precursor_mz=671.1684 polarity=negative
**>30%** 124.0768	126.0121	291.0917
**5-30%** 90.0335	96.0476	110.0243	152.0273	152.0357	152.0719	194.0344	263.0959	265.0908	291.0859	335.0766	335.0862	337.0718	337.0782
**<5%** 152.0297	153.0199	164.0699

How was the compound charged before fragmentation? [2M-H]-
Theoretical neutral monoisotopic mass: 336.0877
Molecular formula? C16H17ClN2O4
Parent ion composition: C32H33Cl2N4O8-
In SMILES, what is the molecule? O=C(O)C1CC1C(=O)NC1CCCN(c2ccccc2Cl)C1=O
Proposed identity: 2-{[1-(2-chlorophenyl)-2-oxopiperidin-3-yl]carbamoyl}cyclopropane-1-carboxylic acid
Instrument: Bruker timsTOF Pro 2
CE: 60 eV
CCS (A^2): 238.3
